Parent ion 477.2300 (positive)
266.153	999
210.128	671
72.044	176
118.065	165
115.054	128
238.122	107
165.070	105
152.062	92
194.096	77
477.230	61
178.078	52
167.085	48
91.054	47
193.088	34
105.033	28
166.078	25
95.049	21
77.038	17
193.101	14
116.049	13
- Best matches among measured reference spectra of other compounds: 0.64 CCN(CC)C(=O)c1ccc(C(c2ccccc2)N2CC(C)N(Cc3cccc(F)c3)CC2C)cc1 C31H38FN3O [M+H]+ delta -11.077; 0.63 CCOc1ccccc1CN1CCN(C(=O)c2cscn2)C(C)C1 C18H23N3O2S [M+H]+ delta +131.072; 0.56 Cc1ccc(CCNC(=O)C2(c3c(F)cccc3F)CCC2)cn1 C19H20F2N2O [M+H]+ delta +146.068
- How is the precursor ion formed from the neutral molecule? [M+H]+
- Candidate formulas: C29H33ClN2O2 (-0.7 ppm), C15H29F5N10S (+2.0 ppm), C25H34FN2O4P (-2.7 ppm), C27H29F5N2 (-5.0 ppm); 111 CHNOPSFCl formulas within 5 ppm
- Predicted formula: C29H33ClN2O2
- Assigned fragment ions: 266.153 C18H20NO+, 238.122 C16H16NO+, 210.128 C15H16N+, 115.054 C9H7+, 72.044 C3H6NO+
- What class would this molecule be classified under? Diphenylmethanes
- What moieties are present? amide, alcohol, tertiary amine, benzene ring, piperidine, aryl chloride
- Output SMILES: CN(C)C(=O)C(CCN1CCC(O)(c2ccc(Cl)cc2)CC1)(c1ccccc1)c1ccccc1
- Any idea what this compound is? loperamide
- MS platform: Orbitrap ID-X, MSn scans merged into one pseudo-MS2
- Collision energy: NCE 20/30/40/60 merged
